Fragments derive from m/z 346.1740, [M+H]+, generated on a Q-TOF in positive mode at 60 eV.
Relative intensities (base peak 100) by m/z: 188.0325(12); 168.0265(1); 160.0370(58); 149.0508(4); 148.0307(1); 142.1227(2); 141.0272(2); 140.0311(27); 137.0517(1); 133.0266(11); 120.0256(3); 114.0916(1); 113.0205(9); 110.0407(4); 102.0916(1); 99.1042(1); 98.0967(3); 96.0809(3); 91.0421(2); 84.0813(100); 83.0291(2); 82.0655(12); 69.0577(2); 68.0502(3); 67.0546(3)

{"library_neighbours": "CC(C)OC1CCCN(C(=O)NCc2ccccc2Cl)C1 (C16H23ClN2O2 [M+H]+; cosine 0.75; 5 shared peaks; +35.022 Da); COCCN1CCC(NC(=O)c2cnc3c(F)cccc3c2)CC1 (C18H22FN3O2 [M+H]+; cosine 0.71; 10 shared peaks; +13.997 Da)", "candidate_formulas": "C16H22F3N3O2 (+0.9 ppm), C13H23F4N3O3 (-2.4 ppm), C11H23ClF3N7 (+3.4 ppm), C18H23N3O4 (-6.2 ppm), C14H30ClFNO3P (+9.1 ppm); 46 CHNOPSFCl formulas within 10 ppm", "formula": "C16H22F3N3O2", "fragments": "160.0370 C7H5F3N+; 140.0311 C7H4F2N+; 84.0813 C5H10N+", "groups": "amide, alcohol, tertiary amine, pyridine, pyrrolidine, trifluoromethyl", "smiles": "C1CN(C(=O)Cc2cnccc2C(F)(F)F)C(C)C1N(C)CCO"}
